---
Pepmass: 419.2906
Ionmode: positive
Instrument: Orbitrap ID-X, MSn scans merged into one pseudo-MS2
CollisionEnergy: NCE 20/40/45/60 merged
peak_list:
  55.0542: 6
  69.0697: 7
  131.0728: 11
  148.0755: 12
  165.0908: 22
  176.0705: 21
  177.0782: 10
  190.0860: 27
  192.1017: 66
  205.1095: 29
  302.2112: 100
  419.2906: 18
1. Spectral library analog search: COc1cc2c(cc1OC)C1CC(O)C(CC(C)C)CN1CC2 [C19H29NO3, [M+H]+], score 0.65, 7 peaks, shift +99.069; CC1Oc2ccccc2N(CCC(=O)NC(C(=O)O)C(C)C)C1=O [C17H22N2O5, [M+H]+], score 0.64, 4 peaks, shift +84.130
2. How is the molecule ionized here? [M+H]+
3. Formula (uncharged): C24H38N2O4
4. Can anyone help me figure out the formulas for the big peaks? 302.2112 C19H28NO2+; 205.1095 C12H15NO2+; 192.1017 C11H14NO2+; 190.0860 C11H12NO2+; 176.0705 C10H10NO2+; 165.0908 C10H13O2+; 148.0755 C9H10NO+; 131.0728 C9H9N+
5. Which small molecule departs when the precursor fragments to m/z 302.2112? C5H11NO2
6. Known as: Valbenazine
7. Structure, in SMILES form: O(C)c1cc2c(cc1OC)CCN1CC(CC(C)C)C(OC(=O)C(N)C(C)C)CC21
